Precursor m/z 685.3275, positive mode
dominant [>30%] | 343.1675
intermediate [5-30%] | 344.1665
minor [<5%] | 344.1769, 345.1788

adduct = [2M+H]+
formula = C17H19FN6O
fragments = 343.1675 C17H20FN6O+
rdbe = 11
instrument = Bruker timsTOF Pro 2
collision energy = 40 eV
